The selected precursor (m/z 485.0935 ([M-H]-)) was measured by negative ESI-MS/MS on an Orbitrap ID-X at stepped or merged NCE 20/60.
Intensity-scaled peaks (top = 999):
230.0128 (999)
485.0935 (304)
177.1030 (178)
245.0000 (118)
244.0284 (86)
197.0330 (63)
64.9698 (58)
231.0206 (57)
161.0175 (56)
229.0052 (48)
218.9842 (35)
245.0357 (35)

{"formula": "C20H21F3N4O3S2", "smiles": "COc1cccc(N2CCN(S(=O)(=O)c3cc(-c4cc(C(F)(F)F)[nH]n4)sc3C)CC2)c1", "name": "1-(3-METHOXYPHENYL)-4-({2-METHYL-5-[5-(TRIFLUOROMETHYL)-1H-PYRAZOL-3-YL]THIOPHEN-3-YL}SULFONYL)PIPERAZINE"}
